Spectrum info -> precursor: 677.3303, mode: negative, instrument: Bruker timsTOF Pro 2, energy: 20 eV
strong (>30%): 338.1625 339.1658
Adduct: [2M-H]-
Formula: C18H21N5O2
Rdbe: 11
